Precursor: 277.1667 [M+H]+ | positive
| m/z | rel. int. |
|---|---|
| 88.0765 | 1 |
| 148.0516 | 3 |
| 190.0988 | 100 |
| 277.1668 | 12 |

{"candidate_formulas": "C11H21FN4O3 (-1.3 ppm), C14H20N4O2 (+2.9 ppm), C12H25N2O3P (-3.1 ppm), C14H28OS2 (+4.6 ppm); 9 CHNOPSFCl formulas within 10 ppm", "formula": "C14H20N4O2", "precursor_ion": "C14H21N4O2+", "rdbe": "7", "smiles": "c1(NC(=O)N2CC(C)(O)C2)cccnc1N1CCCC1", "instrument": "Bruker timsTOF Pro 2", "collision_energy": "20 eV", "ccs": "166.7"}
